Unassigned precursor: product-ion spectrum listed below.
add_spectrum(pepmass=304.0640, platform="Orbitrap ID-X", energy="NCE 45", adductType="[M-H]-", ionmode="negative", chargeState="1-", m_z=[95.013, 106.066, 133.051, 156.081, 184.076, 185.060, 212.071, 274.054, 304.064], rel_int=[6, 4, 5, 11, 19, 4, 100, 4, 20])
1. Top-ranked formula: C15H15NO4S
2. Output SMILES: Cc1cccc(NS(=O)(=O)c2ccc3c(c2)OCCO3)c1
3. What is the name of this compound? N-(3-methylphenyl)-2,3-dihydro-1,4-benzodioxine-6-sulfonamide
